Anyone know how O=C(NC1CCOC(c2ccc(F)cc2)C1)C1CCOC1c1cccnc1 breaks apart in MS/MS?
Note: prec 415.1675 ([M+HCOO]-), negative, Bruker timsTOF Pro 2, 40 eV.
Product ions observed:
Peak m/z = 84.046 118.066 120.046 137.041 148.077 232.114 262.125 339.152 341.131 369.163
INTENSITY = 2 17 17 3 5 6 100 11 89 72
